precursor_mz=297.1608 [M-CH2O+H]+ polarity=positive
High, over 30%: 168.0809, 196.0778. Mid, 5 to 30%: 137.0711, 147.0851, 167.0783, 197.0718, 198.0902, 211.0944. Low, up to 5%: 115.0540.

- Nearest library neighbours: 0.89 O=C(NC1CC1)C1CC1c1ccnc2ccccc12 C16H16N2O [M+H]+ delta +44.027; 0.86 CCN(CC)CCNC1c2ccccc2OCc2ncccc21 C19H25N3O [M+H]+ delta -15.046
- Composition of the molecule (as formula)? C19H22N2O3
- Hydrogen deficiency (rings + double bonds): 10
- Identify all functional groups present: amide, alcohol, methoxy, benzene ring, pyridine, pyrrolidine
- Structural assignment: COC1CC(CO)N(C(=O)c2ccc(-c3ccccc3)nc2C)C1
- MS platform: Bruker timsTOF Pro 2
- Collision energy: 40 eV
- CCS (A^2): 174.1
